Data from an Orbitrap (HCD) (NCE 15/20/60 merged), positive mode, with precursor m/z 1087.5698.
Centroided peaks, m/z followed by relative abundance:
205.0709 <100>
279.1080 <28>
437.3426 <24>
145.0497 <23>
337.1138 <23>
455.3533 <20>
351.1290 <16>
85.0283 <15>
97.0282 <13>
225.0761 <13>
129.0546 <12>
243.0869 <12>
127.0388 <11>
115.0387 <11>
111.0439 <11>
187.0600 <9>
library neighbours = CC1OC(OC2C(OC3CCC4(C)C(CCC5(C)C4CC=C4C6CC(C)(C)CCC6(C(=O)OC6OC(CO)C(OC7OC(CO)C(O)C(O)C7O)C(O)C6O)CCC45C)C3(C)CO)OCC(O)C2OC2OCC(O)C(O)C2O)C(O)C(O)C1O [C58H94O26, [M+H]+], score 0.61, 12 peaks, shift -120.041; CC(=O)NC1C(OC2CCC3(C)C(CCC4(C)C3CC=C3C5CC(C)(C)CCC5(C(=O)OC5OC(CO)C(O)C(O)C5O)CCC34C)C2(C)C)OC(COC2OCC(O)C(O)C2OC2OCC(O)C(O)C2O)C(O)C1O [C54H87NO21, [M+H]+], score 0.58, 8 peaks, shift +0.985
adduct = [M+H]+
neutral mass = 1086.5611
formula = C54H86O22
fragments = 437.3426 C30H45O2+; 279.1080 C11H19O8+; 205.0709 C8H13O6+
rdbe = 12
smiles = CC(=O)OC1C(O)COC(OC2C(C)OC(OC3C(OC4C(OC5CCC6(C)C(CCC7(C)C6CC=C6C8CC(C)(C)CCC8(C(=O)O)CCC67C)C5(C)CO)OC(CO)C(O)C4O)OCC(O)C3O)C(O)C2O)C1O
